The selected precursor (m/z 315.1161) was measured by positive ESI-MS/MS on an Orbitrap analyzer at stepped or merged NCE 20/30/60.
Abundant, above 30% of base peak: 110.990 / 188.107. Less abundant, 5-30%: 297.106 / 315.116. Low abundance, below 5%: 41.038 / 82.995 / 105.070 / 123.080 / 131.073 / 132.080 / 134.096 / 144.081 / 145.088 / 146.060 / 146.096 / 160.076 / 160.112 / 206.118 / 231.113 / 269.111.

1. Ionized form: [M+H]+
2. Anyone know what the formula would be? C17H18N2O2S
3. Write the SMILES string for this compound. Cc1cc(C)cc(N2CCC(NC(=O)c3cccs3)C2=O)c1
